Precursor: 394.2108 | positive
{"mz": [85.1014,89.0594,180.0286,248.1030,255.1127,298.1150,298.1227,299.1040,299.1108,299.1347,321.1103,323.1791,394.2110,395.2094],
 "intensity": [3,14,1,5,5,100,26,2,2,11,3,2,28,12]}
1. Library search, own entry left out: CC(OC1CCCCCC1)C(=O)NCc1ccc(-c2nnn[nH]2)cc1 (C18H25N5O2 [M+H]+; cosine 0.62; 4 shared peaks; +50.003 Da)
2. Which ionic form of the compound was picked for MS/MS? [M+Na]+
3. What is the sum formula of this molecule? C21H29N3O3
4. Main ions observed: 298.1150 C14H17N3NaO3+; 248.1030 C12H14N3O3+; 85.1014 C6H13+
5. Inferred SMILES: Cc1occc1C(=O)N1CCCC(Cc2nc(C3CCCCCC3)no2)C1
6. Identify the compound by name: 3-[(3-cycloheptyl-1,2,4-oxadiazol-5-yl)methyl]-1-(2-methylfuran-3-carbonyl)piperidine
7. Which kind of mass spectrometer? Bruker timsTOF Pro 2
8. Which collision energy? 40 eV
9. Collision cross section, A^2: 201.5
